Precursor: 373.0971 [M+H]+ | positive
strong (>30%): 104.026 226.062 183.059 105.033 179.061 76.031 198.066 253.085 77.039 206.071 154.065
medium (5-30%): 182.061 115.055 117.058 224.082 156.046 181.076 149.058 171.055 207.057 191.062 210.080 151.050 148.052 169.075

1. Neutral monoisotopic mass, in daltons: 372.0892
2. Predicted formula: C17H16N4O4S
3. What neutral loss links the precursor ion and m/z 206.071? C4H9NO4S
4. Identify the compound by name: 3-(cyclopropylsulfamoyl)-N-(2-oxo-2,3-dihydro-1H-1,3-benzodiazol-5-yl)benzamide
5. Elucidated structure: c1c(NC(=O)c2cccc(S(=O)(=O)NC3CC3)c2)ccc2[nH]c(=O)[nH]c12
6. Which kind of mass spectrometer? Bruker timsTOF Pro 2
7. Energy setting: 60 eV
8. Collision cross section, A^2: 190.0
